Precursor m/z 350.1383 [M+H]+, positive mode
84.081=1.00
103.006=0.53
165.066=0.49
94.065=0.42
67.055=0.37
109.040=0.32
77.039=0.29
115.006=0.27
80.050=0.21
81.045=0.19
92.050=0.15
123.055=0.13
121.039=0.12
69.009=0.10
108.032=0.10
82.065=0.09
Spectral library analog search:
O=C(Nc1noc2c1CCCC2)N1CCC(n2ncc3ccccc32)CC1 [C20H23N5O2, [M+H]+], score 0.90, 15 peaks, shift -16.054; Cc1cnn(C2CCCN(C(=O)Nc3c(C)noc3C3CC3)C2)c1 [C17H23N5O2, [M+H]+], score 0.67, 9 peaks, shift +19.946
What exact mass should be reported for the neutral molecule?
349.1306
Deduce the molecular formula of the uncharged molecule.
C16H20ClN5O2
Annotated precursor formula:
C16H21ClN5O2+
MS2 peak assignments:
165.066 C8H9N2O2+, 115.006 C4H4ClN2+, 109.040 C5H5N2O+, 103.006 C3H4ClN2+, 94.065 C6H8N+, 84.081 C5H10N+, 80.050 C5H6N+, 67.055 C5H7+
Structure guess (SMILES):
C1CCCc2onc(NC(=O)N3CCC(n4cc(Cl)cn4)CC3)c21
Instrument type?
Bruker timsTOF Pro 2
Which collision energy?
60 eV
Collision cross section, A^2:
184.5
